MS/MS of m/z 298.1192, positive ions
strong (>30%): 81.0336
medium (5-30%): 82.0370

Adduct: [M+H]+
Formula: C16H15N3O3
Fragments: 81.0336 C5H5O+
Smiles: Cc1noc2nc(C3CC3)cc(C(=O)NCc3ccco3)c12
Name: 6-cyclopropyl-N-[(furan-2-yl)methyl]-3-methyl-[1,2]oxazolo[5,4-b]pyridine-4-carboxamide
Instrument: Bruker timsTOF Pro 2
Collision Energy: 40 eV
Ccs: 171.2
